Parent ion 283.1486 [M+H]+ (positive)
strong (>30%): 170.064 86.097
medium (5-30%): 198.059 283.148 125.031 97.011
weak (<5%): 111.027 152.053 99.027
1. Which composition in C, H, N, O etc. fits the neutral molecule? C14H22N2O2S
2. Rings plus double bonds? 5
3. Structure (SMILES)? CC(C)CC(N)C(=O)N1CCOC(c2cccs2)C1
4. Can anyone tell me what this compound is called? (2S)-2-amino-4-methyl-1-[2-(thiophen-2-yl)morpholin-4-yl]pentan-1-one
5. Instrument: Bruker timsTOF Pro 2
6. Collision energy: 20/40/60 eV combined
